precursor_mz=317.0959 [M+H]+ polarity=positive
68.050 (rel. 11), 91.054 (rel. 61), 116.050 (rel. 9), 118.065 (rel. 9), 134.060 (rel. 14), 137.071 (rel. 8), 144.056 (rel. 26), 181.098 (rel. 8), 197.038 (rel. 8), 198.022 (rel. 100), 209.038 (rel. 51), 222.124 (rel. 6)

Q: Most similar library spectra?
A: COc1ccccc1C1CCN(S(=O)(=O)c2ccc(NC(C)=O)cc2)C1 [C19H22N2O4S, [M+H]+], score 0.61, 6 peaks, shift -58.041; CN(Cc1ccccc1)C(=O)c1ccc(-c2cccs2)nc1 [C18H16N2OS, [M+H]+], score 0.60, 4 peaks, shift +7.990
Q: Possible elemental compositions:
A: C10H15F3N2O6 (+1.3 ppm), C16H16N2O3S (+1.5 ppm), C13H17FN2O4S (-2.2 ppm), C12H20F3O2PS (+4.0 ppm); 34 CHNOPSFCl formulas within 5 ppm
Q: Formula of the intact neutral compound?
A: C16H16N2O3S
Q: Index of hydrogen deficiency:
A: 10
Q: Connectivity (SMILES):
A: Cc1cccc(S(=O)(=O)N2CC3C4C=CC(O4)C3C2)c1C#N
Q: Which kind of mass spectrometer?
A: Orbitrap ID-X
Q: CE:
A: 30% (normalized)
